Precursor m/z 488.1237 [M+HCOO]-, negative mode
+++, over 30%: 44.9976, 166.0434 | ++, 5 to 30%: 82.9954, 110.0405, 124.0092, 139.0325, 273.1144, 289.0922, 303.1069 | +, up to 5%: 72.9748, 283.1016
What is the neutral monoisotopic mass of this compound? 443.1250. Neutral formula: C21H22FN5OS2. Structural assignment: c1cccc(N2CCN(c3cc(SCC(=O)NCc4cccs4)ncn3)CC2)c1F. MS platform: Orbitrap ID-X. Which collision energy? 60% (normalized).
